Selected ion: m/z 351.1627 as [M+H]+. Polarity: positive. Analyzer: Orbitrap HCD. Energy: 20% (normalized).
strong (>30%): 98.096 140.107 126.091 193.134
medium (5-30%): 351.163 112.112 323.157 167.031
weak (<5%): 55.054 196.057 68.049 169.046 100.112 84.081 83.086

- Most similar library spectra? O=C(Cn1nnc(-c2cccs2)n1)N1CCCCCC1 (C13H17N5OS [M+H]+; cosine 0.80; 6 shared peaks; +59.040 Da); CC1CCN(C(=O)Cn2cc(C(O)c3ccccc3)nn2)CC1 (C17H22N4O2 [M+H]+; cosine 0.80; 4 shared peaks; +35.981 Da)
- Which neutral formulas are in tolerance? C17H20F2N4O2 (0.0 ppm), C11H22N6O7 (+1.2 ppm), C15H25F2N2O3P (-4.7 ppm); 31 CHNOPSFCl formulas within 5 ppm
- Provide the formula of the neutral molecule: C17H20F2N4O2
- What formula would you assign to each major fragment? 140.107 C8H14NO+; 126.091 C7H12NO+; 98.096 C6H12N+
- Rings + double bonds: 9
- Give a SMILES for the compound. CC1CCCCN1C(=O)Cn1cc(COc2cc(F)cc(F)c2)nn1
